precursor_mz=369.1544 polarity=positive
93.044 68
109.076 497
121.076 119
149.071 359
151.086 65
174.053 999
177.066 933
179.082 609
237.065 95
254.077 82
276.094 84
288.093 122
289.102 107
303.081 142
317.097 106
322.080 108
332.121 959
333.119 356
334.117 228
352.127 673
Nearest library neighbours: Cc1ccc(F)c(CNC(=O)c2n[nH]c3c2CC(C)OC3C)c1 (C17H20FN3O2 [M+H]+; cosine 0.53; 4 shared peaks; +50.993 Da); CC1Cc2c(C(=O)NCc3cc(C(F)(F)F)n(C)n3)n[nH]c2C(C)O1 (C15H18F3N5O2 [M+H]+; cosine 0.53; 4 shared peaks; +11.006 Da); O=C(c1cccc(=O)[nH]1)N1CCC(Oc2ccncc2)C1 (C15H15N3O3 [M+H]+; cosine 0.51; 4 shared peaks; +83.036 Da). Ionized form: [M+H]+. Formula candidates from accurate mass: C17H19F3N4O2 (+3.0 ppm), C12H26ClN6O3P (-5.8 ppm), C14H23F3N4O2S (-6.1 ppm), C16H21FN4O5 (-6.7 ppm), C10H24F4N6S2 (+8.5 ppm); 89 CHNOPSFCl formulas within 10 ppm. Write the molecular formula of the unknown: C17H19F3N4O2. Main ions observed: 332.121 C17H16F2N3O2+, 177.066 C9H9N2O2+, 174.053 C8H7F3N+. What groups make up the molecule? amide, primary amine, benzene ring, trifluoromethyl. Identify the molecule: N-[3-(aminomethyl)-5-(trifluoromethyl)phenyl]-5,6-diethyl-3-oxo-2,3-dihydropyridazine-4-carboxamide. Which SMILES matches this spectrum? CCc1n[nH]c(=O)c(C(=O)Nc2cc(CN)cc(C(F)(F)F)c2)c1CC. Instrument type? Bruker timsTOF Pro 2. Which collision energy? 40 eV. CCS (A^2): 192.4.
